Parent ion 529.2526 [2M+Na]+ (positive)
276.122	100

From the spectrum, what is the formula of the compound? C13H19NO4. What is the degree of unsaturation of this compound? 5. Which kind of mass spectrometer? Bruker timsTOF Pro 2. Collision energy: 20/40/60 eV combined. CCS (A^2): 223.2.
